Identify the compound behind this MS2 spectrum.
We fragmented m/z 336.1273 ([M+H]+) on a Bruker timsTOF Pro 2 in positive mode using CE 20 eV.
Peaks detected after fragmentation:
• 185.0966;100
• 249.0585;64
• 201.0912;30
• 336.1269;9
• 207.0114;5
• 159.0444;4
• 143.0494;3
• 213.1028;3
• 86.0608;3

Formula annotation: C17H21NO4S. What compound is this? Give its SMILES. CCCOc1ccc2cc(S(=O)(=O)N3CCOCC3)ccc2c1.
